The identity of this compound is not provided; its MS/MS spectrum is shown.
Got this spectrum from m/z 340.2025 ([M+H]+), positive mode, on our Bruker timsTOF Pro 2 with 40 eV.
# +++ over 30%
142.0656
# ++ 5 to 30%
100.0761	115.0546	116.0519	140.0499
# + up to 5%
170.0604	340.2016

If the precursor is [M+H]+, then M = 340.2025 - 1.0073 = 339.1952 Da.
The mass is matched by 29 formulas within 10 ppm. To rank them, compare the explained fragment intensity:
C20H25N3O2 +1.6 ppm, 96%
C13H22FN9O +6.2 ppm, 91%
C16H21N9 +9.5 ppm, 77%
C13H25N9S -0.4 ppm, 73%
C18H24F3N3 +8.8 ppm, 73%
Top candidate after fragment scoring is C20H25N3O2 at +1.6 ppm with RDBE 10.
Product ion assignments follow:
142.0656 C10H8N+, loss of C10H18N2O2
140.0499 C10H6N+, loss of C10H20N2O2
115.0546 C9H7+, loss of C11H19N3O2
100.0761 C5H10NO+, loss of C15H16N2O; methylene-morpholinium
Bond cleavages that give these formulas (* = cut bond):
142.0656 *C1(c2ccc(C#N)cc2)CC1
140.0499 *C1(c2ccc(C#N)cc2)CC1
115.0546 *c1ccc(C2(*)CC2)cc1
100.0761 *CN1CCOCC1
Pretty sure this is N#Cc1ccc(C2(C(=O)N3CCC(CN4CCOCC4)C3)CC2)cc1 - formula checks out as C20H25N3O2.
